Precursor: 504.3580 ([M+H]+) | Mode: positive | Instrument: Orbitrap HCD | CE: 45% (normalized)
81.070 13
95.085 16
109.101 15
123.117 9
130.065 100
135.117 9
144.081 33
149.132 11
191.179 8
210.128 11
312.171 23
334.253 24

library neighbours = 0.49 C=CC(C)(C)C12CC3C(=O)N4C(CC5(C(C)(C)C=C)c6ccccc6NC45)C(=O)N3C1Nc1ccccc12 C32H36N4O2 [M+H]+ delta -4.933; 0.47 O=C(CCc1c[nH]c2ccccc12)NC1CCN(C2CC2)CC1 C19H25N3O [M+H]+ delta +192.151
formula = C32H45N3O2
rdbe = 12
smiles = CC(C)CC1NC(=O)C2CC34CC5C6(C)CCCC(C)(C)C6CCC5(C)N(c5ccccc53)C4N2C1=O
